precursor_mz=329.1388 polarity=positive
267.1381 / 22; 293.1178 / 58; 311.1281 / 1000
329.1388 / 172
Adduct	[M+H]+
Candidate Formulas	C19H20O5 (+1.4 ppm), C12H17F5N4O (-2.2 ppm), C11H24N2O7S (+3.4 ppm), C13H21N4O4P (+4.5 ppm); 25 CHNOPSFCl formulas within 5 ppm
Formula	C19H20O5
Precursor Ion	C19H21O5+
Neutral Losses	H2O (water) to 311.1281; H4O2 (two waters) to 293.1178
Class	Benzenoids > Tetralins
Smiles	CC1CC(=O)C2=C(CCC3(O)C2C(=O)c2cccc(O)c2C3O)C1
Name	Panglimycin C
Instrument	Orbitrap ID-X
Collision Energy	15% (normalized)
